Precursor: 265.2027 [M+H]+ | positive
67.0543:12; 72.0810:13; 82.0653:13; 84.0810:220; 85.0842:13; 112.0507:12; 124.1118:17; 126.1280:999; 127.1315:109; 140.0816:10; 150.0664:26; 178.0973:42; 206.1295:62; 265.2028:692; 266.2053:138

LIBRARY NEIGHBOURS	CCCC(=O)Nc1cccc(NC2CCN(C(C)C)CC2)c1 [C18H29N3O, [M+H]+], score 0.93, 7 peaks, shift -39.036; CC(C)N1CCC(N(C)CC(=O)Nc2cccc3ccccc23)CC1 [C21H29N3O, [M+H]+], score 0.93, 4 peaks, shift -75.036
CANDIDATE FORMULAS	C14H24N4O (+1.6 ppm), C11H25FN4O2 (-2.8 ppm), C12H29N2O2P (-4.7 ppm), C13H29ClN2O (-5.4 ppm), C7H21FN10 (+7.4 ppm); 6 CHNOPSFCl formulas within 10 ppm
FORMULA	C14H24N4O
FRAGMENTS	206.1295 C11H16N3O+, 178.0973 C9H12N3O+, 126.1280 C8H16N+, 84.0810 C5H10N+
SMILES	C1CN(C(C)C)CCC1Nc1cc(OCC)ncn1
INSTRUMENT	Bruker timsTOF Pro 2
COLLISION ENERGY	stepped 20/40/60 eV
CCS	163.0
